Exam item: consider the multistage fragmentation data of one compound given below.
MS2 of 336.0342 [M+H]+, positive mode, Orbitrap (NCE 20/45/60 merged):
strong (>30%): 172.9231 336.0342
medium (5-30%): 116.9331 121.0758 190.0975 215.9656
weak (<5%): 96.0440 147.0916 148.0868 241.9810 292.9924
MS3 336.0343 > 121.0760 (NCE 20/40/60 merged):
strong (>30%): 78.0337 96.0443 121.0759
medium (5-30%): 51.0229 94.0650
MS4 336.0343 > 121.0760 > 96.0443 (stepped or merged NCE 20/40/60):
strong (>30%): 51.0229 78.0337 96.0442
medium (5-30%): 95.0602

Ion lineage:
C14H15BrN3O2+ -(C7H6BrNO2)-> C7H9N2+
Q: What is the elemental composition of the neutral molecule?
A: C14H14BrN3O2
Q: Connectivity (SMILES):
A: O=C(c1ccc(Br)o1)N1CCN(c2ccccn2)CC1
